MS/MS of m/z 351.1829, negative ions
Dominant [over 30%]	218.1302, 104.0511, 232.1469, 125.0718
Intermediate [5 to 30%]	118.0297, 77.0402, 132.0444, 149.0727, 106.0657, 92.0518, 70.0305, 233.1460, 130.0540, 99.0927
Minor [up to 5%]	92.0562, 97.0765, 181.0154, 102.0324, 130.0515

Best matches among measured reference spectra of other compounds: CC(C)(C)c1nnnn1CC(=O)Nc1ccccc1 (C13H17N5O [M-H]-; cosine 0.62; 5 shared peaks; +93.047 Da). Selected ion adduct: [M-H]-. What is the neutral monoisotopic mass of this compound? 352.1899. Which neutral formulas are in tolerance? C20H24N4O2 (+0.7 ppm), C13H24N10S (-1.2 ppm), C10H22F2N10O2 (+1.8 ppm), C14H29ClN4O4 (+6.9 ppm); 39 CHNOPSFCl formulas within 10 ppm. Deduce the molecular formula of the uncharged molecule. C20H24N4O2. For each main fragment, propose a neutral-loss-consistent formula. 232.1469 C13H18N3O-; 218.1302 C12H16N3O-; 104.0511 C7H6N-. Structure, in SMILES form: O=C(NCc1ccccc1)NC1CCN(C(=O)Nc2ccccc2)CC1. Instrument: Bruker timsTOF Pro 2. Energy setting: 40 eV. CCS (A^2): 182.9.
